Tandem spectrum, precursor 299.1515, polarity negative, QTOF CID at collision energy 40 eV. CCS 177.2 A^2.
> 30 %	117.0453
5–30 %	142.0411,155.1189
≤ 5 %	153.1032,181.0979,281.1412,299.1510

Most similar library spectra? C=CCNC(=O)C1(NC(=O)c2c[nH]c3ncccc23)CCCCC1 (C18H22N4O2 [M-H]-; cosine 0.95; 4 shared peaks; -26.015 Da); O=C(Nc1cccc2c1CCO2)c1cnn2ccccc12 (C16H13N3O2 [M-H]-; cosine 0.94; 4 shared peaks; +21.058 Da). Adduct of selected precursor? [M-H]-. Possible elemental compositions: C8H22ClFN8O (-0.5 ppm), C16H20N4O2 (+0.5 ppm), C13H21FN4O3 (-3.3 ppm), C9H25FN6S2 (+7.2 ppm); 27 CHNOPSFCl formulas within 10 ppm. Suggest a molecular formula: C16H20N4O2. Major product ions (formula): 155.1189 C8H15N2O-; 142.0411 C8H4N3-; 117.0453 C7H5N2-. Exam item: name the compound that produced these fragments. N-(4,4-diethyl-2-oxopyrrolidin-3-yl)-1H-pyrrolo[2,3-b]pyridine-3-carboxamide. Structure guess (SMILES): CCC1(CC)CNC(=O)C1NC(=O)c1c[nH]c2ncccc12.
